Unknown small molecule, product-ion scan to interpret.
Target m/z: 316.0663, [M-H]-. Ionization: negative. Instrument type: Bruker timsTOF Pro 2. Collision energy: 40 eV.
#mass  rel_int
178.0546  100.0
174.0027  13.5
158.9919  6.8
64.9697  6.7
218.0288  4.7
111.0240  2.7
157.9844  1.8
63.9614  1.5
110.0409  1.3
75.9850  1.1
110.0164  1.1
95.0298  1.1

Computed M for [M-H]-: 316.0663 + 1.0073 = 317.0736
Note: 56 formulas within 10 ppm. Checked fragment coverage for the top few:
C13H16FNO5S +0.8 ppm, 100%
C9H15N7O2S2 +2.2 ppm, 100%
C11H16ClN5O2S +7.1 ppm, 100%
Product-ion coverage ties C13H16FNO5S with C9H15N7O2S2; formula assigned as C13H16FNO5S (+0.8 ppm, RDBE 6).
Fragment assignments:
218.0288 C8H9FNO3S-, loss of C5H6O2
178.0546 C6H12NO3S-, loss of C7H3FO2
174.0027 C6H5FNO2S-, loss of C7H10O3
158.9919 C6H4FO2S-, loss of C7H11NO3
64.9697 HO2S-, loss of C13H14FNO3
Likely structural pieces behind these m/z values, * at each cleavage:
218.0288 *OCCNS(=O)(=O)c1cc(*)cc(F)c1
178.0546 *S(=O)(=O)NCCOC1CCC1
174.0027 *NS(=O)(=O)c1cc(*)cc(F)c1
158.9919 *c1cc(F)cc(S(*)(=O)=O)c1
Hence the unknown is O=C(O)c1cc(F)cc(S(=O)(=O)NCCOC2CCC2)c1, corresponding to C13H16FNO5S.
